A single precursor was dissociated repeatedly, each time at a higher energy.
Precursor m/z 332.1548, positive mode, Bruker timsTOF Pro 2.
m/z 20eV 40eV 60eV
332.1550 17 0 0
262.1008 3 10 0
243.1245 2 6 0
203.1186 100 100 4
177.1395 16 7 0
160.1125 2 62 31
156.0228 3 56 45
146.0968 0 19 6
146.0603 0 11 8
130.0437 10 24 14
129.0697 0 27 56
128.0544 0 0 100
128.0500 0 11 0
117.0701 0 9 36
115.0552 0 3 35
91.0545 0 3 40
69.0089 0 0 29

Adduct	[M+H]+
Fragments	203.1186 C12H15N2O+; 177.1395 C11H17N2+; 160.1125 C11H14N+; 156.0228 C5H6N3OS+; 146.0968 C10H12N+; 146.0603 C9H8NO+; 130.0437 C4H8N3S+; 129.0697 C10H9+
Formula	C16H21N5OS
Smiles	CCc1nnc(NC(=O)NC2CCN(C)C2c2ccccc2)s1
